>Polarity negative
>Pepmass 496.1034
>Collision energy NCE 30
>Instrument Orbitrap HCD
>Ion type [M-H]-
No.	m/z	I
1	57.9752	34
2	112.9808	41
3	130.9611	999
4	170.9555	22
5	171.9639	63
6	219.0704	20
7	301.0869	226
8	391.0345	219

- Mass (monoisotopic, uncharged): 497.1126
- What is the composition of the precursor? C22H22N7OS3-
- Key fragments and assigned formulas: 391.0345 C14H13N7OS3-, 171.9639 C4H2N3OS2-, 130.9611 C2HN3S2-
- The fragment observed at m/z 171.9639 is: C4H2N3OS2-
- Which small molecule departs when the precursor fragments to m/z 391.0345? C8H9
- Which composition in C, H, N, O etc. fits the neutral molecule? C22H23N7OS3
- Sum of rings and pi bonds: 15
- Functional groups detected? amide, aniline nitrogen, thioether, benzene ring
- What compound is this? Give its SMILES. CCn1c(SCC(=O)Nc2nnc(SCc3cccc(C)c3)s2)nnc1-c1ccc(N)cc1
